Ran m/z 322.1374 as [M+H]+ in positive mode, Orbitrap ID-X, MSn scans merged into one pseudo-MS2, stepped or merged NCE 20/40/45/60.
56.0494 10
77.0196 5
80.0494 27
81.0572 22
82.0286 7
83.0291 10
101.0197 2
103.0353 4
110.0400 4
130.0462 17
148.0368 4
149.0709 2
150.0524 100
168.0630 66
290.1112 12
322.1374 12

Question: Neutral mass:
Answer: 321.1300
Question: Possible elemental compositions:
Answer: C13H18F3N3O3 (+0.3 ppm), C19H19N3S (+0.5 ppm), C10H23Cl2F2N5 (+0.8 ppm); 20 CHNOPSFCl formulas within 5 ppm
Question: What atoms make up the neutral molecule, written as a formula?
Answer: C13H18F3N3O3
Question: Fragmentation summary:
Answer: 290.1112 C12H15F3N3O2+, 168.0630 C6H9F3NO+, 150.0524 C6H7F3N+, 130.0462 C6H6F2N+, 81.0572 C5H7N+, 80.0494 C5H6N+, 77.0196 C3H3F2+, 56.0494 C3H6N+
Question: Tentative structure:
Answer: COCc1nc(OC)cc(N2CCC(O)(C(F)(F)F)CC2)n1
Question: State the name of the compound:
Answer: 1-[6-methoxy-2-(methoxymethyl)pyrimidin-4-yl]-4-(trifluoromethyl)piperidin-4-ol
